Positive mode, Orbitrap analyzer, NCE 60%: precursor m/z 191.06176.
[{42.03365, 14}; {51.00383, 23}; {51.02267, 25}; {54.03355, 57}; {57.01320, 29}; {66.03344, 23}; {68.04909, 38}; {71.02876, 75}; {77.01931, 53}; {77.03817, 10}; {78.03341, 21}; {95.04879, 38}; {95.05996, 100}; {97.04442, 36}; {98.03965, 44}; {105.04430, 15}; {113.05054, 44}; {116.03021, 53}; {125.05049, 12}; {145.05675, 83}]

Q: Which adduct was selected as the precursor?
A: [M+H]+
Q: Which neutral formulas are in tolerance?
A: C10H7FN2O (+1.3 ppm), C12H11Cl (-2.3 ppm), C7H8F2N2O2 (-4.7 ppm)
Q: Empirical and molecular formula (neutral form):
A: C7H8F2N2O2
Q: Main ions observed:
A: 145.05675 C6H7F2N2+; 116.03021 C5H4F2N+; 95.05996 C5H7N2+
Q: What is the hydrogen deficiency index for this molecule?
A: 4
Q: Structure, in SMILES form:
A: Cc1cc(C(F)F)n(CC(=O)O)n1
